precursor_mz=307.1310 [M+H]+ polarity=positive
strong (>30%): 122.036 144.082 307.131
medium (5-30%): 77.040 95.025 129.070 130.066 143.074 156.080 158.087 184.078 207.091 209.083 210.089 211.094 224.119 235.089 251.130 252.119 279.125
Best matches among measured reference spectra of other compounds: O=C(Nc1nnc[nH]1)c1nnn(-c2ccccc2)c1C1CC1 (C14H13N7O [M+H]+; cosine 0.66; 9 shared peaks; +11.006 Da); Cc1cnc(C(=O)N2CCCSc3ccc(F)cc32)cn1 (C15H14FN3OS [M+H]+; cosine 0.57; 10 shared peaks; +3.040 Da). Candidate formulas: C16H14N6O (+2.7 ppm), C12H19FN2O6 (+3.3 ppm), C14H24FO2PS (+6.1 ppm), C7H20ClFN6O4 (+6.1 ppm), C20H18O3 (-6.1 ppm); 43 CHNOPSFCl formulas within 10 ppm. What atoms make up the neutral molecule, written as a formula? C16H14N6O. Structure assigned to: 5-cyclopropyl-1-phenyl-N-(pyrimidin-5-yl)-1H-1,2,3-triazole-4-carboxamide. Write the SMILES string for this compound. O=C(Nc1cncnc1)c1nnn(-c2ccccc2)c1C1CC1. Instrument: Bruker timsTOF Pro 2. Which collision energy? stepped 20/40/60 eV. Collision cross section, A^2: 179.7.
